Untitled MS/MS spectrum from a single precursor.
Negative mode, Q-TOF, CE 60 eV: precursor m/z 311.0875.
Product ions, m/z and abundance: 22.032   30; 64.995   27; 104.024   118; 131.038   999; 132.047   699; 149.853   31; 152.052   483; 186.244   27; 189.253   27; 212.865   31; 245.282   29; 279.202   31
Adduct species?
[M-H]-
Precursor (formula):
C14H16FN2O3S-
Loss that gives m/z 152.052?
C6H9NO2S
Which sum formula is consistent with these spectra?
C14H17FN2O3S
Canonical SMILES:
C#CC(C)(CC)NS(=O)(=O)c1ccc(F)c(NC(C)=O)c1
